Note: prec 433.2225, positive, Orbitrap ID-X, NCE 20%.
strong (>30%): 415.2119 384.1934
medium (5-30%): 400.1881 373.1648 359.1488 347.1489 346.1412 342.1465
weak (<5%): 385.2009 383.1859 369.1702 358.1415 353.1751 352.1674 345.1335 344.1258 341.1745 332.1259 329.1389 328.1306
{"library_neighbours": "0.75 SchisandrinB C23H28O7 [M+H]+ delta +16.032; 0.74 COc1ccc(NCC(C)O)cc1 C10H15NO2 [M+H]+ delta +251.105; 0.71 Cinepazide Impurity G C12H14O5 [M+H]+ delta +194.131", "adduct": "[M+H]+", "formula": "C24H32O7", "class": "Hydrolyzable tannins", "np_class": "Shikimates and Phenylpropanoids > Lignans > Dibenzocyclooctadienes lignans", "groups": "alcohol; methoxy; benzene ring", "smiles": "COc1cc2c(c(OC)c1OC)-c1c(cc(OC)c(OC)c1OC)CC(C)(O)C(C)C2", "name": "Schisandrin", "reported_from": "Schisandra chinensis, Schisandra rubriflora and others"}
